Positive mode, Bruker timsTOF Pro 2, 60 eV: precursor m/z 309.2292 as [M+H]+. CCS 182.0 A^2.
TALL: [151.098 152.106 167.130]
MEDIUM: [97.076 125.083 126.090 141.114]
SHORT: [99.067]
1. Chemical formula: C16H28N4O2
2. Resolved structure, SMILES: CC(OC1CCCCCC1)C(=O)Nc1nc(C(C)C)nn1C
